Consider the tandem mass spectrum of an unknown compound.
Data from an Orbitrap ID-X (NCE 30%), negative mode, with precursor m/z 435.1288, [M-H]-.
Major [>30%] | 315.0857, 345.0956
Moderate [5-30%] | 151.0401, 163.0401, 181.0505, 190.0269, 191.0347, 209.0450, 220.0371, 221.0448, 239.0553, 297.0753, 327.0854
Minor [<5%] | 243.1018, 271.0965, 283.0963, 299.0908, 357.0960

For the [M-H]- case the neutral comes to 435.1288 + 1.0073 = 436.1361 Da.
The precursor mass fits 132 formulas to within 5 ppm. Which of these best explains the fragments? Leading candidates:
C15H25N4O9P +0.4 ppm, 100%
C18H16N10O4 +1.1 ppm, 100%
C21H24O10 -2.0 ppm, 100%
Fragment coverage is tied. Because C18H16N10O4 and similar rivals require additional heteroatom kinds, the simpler C21H24O10 is chosen (-2.0 ppm; RDBE 10).
Reading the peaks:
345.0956 C18H17O7-, loss of C3H6O3
315.0857 C17H15O6-, loss of C4H8O4
297.0753 C17H13O5-, loss of C4H10O5
209.0450 C10H9O5-, loss of C11H14O5
191.0347 C10H7O4-, loss of C11H16O6
Interpreted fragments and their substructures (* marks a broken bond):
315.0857 *C(O)C(*)c1c(O)ccc(C(=O)C(O)Cc2ccc(O)cc2)c1O
Result: Coatlin A | C21H24O10 | C(O)(Cc1ccc(O)cc1)C(=O)c1ccc(O)c(C2OC(CO)C(O)C(O)C2O)c1O
Biosynthetic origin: Shikimates and Phenylpropanoids / Flavonoids / Chalcones
